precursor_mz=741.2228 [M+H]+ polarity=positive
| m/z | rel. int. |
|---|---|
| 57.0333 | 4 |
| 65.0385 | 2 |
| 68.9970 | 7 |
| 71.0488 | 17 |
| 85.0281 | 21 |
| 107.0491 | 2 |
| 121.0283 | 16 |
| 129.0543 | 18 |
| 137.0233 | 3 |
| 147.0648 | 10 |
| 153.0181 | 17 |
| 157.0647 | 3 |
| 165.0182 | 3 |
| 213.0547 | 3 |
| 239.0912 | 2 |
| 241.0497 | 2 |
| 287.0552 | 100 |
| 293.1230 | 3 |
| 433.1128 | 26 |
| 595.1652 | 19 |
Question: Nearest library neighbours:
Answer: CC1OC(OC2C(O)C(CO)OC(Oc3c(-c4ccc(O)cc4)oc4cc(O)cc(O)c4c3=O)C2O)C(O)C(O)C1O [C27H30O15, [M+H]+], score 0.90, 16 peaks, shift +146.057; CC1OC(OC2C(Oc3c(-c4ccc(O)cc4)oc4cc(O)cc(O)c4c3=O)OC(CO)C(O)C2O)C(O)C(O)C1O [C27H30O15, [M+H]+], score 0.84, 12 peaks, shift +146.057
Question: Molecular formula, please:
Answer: C33H40O19
Question: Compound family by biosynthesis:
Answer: Shikimates and Phenylpropanoids > Flavonoids > Flavonols
Question: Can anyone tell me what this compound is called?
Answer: Grosvenorine
Question: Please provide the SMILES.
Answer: CC1OC(Oc2c(-c3ccc(O)cc3)oc3cc(OC4OC(C)C(O)C(O)C4OC4OC(CO)C(O)C(O)C4O)cc(O)c3c2=O)C(O)C(O)C1O
Question: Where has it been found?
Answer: Sedum sarmentosum
Question: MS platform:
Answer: Orbitrap ID-X, MSn scans merged into one pseudo-MS2
Question: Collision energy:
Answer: stepped or merged NCE 15/20/40/60
